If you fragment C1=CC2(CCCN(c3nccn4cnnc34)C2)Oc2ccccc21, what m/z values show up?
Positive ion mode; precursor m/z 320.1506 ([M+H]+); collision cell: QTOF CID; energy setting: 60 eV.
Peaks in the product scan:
peakList = {
    77.038: (23, "C6H5+"),
    91.054: (32, "C7H7+"),
    94.040: 47,
    107.049: (20, "C7H7O+"),
    115.054: (21, "C9H7+"),
    121.051: (100, "C5H5N4+"),
    127.055: (24, "C10H7+"),
    128.062: (45, "C10H8+"),
    129.069: (28, "C10H9+"),
    131.049: (19, "C9H7O+"),
    148.062: (50, "C6H6N5+"),
    157.065: (25, "C11H9O+"),
    158.068: 20,
    185.074: 46
}
Collision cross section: 169.8
